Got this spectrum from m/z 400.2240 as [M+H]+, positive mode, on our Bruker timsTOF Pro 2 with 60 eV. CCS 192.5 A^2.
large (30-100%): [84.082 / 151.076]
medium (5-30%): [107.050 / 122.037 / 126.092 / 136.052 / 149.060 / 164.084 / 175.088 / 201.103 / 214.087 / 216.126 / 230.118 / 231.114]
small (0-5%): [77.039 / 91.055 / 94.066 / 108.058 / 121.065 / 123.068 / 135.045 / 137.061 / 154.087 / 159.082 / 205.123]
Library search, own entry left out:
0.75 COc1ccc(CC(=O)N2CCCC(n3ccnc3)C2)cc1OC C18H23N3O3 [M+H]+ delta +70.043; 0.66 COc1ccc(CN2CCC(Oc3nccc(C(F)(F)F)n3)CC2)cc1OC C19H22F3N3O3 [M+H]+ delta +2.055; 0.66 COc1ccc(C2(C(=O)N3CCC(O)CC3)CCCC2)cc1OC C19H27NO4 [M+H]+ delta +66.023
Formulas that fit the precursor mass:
C15H29N9O2S (+0.6 ppm), C22H29N3O4 (+2.3 ppm), C22H29F4NO (-4.5 ppm), C10H26F5N9O2 (+9.4 ppm), C18H39ClNO2PS (+9.9 ppm); 64 CHNOPSFCl formulas within 10 ppm
Formula:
C22H29N3O4
Give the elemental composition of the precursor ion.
C22H30N3O4+
Major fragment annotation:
164.084 C8H10N3O+, 151.076 C9H11O2+, 84.082 C5H10N+
Note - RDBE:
10
Give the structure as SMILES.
CC(=O)N1CCCCC1c1nc(C2(c3ccc(OC)c(OC)c3)CCCC2)no1
